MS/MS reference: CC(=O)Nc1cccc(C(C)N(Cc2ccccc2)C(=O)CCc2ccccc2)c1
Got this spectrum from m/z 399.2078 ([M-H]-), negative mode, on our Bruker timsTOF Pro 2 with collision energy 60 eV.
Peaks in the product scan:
strong (>30%): 160.0765 118.0665
medium (5-30%): 238.1216
weak (<5%): 132.0837 120.0819 104.0506
